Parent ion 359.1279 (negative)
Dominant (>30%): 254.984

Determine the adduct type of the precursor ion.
[M+Cl]-
Formulas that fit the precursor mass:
C14H25FO7 (+0.2 ppm), C18H20N4O2 (-0.4 ppm), C11H20N10S (-2.5 ppm); 18 CHNOPSFCl formulas within 5 ppm
Give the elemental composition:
C18H20N4O2
Connectivity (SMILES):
COc1cc(CNn2cnnc2)ccc1OCCc1ccccc1
Instrument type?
Orbitrap ID-X
Collision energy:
stepped or merged NCE 15/20/60
